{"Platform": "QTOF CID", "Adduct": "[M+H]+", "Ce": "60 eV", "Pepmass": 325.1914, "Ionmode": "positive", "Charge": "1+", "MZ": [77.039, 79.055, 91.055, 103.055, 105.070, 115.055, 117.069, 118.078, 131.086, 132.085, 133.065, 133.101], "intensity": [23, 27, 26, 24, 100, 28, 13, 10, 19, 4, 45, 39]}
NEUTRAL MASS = 324.1838
DIAGNOSTIC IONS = 91.055 = benzyl/tropylium; 77.039 = phenyl
FORMULA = C20H24N2O2
SMILES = Cc1ccc(CCNC(=O)NC2c3ccccc3CC2O)c(C)c1
